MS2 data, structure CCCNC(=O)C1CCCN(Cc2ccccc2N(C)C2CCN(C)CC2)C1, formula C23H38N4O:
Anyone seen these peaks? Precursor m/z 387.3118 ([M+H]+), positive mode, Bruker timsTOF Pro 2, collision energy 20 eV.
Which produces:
96.0813;5 C6H10N+,98.0971;4 C6H12N+,160.1134;20 C11H14N+,174.1293;10 C12H16N+,217.1710;100 C14H21N2+,387.3127;88 C23H39N4O+
CCS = 194.6
